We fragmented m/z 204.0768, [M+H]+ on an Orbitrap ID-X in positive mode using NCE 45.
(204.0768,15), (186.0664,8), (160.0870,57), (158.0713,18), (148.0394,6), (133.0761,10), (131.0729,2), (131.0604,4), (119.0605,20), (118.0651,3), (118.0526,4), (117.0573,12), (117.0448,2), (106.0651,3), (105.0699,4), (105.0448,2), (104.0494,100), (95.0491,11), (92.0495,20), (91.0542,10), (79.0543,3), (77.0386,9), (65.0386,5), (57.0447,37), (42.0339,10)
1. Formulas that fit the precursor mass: C10H9N3O2 (+0.2 ppm), C7H13ClF3N (+3.3 ppm), C5H12F3N3S (-4.3 ppm), C5H10ClN7 (+4.4 ppm)
2. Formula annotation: C10H9N3O2
3. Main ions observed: 186.0664 C10H8N3O+; 160.0870 C9H10N3+; 158.0713 C9H8N3+; 95.0491 C6H7O+; 77.0386 C6H5+
4. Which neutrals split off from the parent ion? H2O (water) to 186.0664, CO2 (carbon dioxide) to 160.0870, CH2O2 (formic acid (or H2O + CO)) to 158.0713
5. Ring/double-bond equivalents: 8
6. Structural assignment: Cn1cnc(-c2ccc(C(=O)O)cc2)n1
